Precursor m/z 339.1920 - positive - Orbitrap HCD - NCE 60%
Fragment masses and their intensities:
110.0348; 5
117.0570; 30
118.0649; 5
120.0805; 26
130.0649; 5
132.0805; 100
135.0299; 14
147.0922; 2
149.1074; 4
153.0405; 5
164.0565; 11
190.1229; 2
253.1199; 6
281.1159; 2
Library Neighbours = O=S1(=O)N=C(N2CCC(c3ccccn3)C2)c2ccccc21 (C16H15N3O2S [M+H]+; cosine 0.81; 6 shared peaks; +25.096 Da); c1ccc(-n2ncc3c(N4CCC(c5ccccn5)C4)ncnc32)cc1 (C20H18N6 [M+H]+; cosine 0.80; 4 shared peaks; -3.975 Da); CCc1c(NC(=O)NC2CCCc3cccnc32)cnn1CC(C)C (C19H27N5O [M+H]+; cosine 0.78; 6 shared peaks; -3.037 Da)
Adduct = [M+H]+
Neutral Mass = 338.1855
Formula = C18H22N6O
Fragments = 253.1199 C13H13N6+; 164.0565 C6H6N5O+; 135.0299 C5H3N4O+; 132.0805 C9H10N+; 130.0649 C9H8N+; 120.0805 C8H10N+; 118.0649 C8H8N+; 117.0570 C8H7N+
Smiles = c12nc(N3CCC(c4ccccn4)C3)[nH]c(=O)c1cnn2C(C)(C)C
